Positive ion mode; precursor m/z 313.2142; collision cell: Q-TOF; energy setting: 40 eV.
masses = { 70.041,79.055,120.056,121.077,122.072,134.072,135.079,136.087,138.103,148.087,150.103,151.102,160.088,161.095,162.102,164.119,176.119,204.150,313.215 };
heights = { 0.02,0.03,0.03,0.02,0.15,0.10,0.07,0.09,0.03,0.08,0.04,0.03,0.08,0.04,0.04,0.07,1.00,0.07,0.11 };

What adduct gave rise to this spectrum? [M+H]+. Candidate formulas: C17H24N6 (+2.2 ppm), C16H28N2O4 (+6.5 ppm), C12H30FN4O2P (-6.8 ppm); 17 CHNOPSFCl formulas within 10 ppm. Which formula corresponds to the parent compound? C17H24N6. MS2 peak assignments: 176.119 C10H14N3+, 164.119 C9H14N3+, 160.088 C9H10N3+, 148.087 C8H10N3+, 136.087 C7H10N3+, 135.079 C7H9N3+, 134.072 C7H8N3+, 122.072 C6H8N3+. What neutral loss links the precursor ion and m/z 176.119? C7H11N3. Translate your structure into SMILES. C1C(c2nncn2C2CC2)CCCN1c1nc(C)nc(C)c1C.
